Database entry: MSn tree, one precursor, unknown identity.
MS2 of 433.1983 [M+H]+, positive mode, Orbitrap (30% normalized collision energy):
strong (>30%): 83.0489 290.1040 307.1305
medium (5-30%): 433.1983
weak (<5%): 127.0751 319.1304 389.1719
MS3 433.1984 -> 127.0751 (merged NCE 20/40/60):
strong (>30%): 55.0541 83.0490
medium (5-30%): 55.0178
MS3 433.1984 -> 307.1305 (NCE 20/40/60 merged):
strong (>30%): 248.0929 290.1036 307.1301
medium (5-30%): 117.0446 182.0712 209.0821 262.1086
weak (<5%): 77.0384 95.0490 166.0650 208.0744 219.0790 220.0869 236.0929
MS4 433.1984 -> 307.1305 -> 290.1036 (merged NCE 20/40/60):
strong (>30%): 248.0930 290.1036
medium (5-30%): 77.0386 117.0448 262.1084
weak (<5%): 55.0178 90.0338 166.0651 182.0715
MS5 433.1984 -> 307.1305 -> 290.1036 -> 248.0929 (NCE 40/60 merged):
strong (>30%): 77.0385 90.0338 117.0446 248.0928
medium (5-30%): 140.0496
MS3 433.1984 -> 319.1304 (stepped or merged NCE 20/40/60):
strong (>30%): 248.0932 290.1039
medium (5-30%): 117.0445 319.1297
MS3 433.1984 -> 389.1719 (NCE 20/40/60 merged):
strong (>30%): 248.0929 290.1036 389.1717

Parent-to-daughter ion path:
C23H25N6O3+ -(C16H14N6O)-> C7H11O2+
C23H25N6O3+ -(C7H10O2)-> C16H15N6O+ -(H3N)-> C16H12N5O+ -(C2H2O)-> C14H10N5+
C23H25N6O3+ -(C6H10O2)-> C17H15N6O+
C23H25N6O3+ -(C2H4O)-> C21H21N6O2+
{"formula": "C23H24N6O3", "smiles": "O=C(CCc1nnc2c3cc(-c4ccccc4)nn3ccn12)N1CCC2(CC1)OCCO2"}
